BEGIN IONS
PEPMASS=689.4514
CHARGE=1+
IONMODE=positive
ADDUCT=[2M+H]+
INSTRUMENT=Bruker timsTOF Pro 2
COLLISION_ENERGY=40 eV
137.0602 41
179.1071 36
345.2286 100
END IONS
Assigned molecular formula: C19H28N4O2
Annotated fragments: 345.2286 C19H29N4O2+, 179.1071 C11H15O2+, 137.0602 C8H9O2+
Contained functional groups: methoxy; secondary amine; benzene ring
Proposed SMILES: COc1cc(CNCc2nnc3n2CCCCC3)ccc1OC(C)C
